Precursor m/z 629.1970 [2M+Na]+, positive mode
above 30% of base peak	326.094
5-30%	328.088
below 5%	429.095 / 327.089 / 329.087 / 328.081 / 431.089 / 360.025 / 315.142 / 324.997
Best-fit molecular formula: C15H17N3O2S. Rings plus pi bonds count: 9. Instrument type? Bruker timsTOF Pro 2. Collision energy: 20 eV. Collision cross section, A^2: 236.7.
